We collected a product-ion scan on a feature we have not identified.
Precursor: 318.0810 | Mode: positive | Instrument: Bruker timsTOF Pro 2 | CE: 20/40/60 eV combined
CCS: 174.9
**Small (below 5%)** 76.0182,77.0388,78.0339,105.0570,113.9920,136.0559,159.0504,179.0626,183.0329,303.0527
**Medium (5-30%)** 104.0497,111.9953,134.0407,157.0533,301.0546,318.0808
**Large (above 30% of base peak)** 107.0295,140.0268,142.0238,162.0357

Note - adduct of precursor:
[M+H]+
Which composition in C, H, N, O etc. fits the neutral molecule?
C16H13ClFN3O
Candidate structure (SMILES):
CC(NC(=O)c1cc2c(F)cccc2[nH]1)c1ccc(Cl)cn1
